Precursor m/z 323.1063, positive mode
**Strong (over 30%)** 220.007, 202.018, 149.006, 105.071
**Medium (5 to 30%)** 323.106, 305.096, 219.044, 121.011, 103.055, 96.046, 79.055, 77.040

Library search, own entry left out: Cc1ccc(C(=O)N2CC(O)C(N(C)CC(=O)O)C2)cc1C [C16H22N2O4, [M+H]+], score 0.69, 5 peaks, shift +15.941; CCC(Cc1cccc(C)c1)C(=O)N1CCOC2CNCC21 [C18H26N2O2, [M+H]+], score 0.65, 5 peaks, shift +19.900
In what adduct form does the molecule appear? [M+H]+
What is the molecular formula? C15H18N2O4S
Any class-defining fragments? 77.040 = phenyl
Structural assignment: Cc1cc(CS(=O)(=O)CC(=O)NC(C)c2ccccc2)no1
Which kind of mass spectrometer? Bruker timsTOF Pro 2
Which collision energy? 20/40/60 eV combined
Collision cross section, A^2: 251.0
